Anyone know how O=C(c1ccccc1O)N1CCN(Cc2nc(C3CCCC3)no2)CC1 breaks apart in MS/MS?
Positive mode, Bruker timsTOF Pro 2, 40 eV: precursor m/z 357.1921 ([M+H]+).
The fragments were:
70.0666 (2, C4H8N+), 93.0349 (2, C6H5O+), 99.0927 (100, C5H11N2+), 121.0290 (61, C7H5O2+), 219.1136 (26, C12H15N2O2+)
